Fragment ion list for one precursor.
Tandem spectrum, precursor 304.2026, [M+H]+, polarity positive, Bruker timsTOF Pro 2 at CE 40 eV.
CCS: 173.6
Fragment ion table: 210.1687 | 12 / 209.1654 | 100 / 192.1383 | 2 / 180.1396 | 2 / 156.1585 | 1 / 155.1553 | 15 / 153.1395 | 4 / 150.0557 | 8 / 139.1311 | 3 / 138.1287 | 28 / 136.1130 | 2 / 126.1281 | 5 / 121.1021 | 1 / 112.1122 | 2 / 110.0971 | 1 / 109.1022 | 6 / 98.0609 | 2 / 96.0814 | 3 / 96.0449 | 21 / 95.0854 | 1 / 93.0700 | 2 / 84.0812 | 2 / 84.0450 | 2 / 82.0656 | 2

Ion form [M+H]+; neutral M computed as 304.2026 - 1.0073 = 303.1953.
Within 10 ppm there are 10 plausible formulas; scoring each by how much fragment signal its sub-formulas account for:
C10H25N9S -0.1 ppm, 81%
C14H26FN3O3 -1.6 ppm, 88%
C17H25N3O2 +2.1 ppm, 93%
C10H22FN9O +7.2 ppm, 89%
C14H29N3O2S -9.0 ppm, 88%
m/z 150.0557 -> C8H8NO2+ (from C17H25N3O2); no match within C10H22FN9O.
On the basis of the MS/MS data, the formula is C17H25N3O2 (+2.1 ppm; 7 rings and double bonds).
Top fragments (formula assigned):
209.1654 C12H21N2O+, loss of C5H5NO
155.1553 C9H19N2+, loss of C8H7NO2
150.0557 C8H8NO2+, loss of C9H18N2
138.1287 C9H16N+, loss of C8H10N2O2
126.1281 C8H16N+, loss of C9H10N2O2
109.1022 C8H13+, loss of C9H13N3O2
96.0449 C5H6NO+, loss of C12H20N2O
Fragment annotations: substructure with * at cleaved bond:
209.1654 *CCC(=O)N1CC2(CCNCC2)CC1C
155.1553 *N1CC2(CCNCC2)CC1C
150.0557 *C(=O)CCn1ccccc1=O
138.1287 *CC1(CC(*)C)CCNCC1
Final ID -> CC1CC2(CCNCC2)CN1C(=O)CCn1ccccc1=O | C17H25N3O2
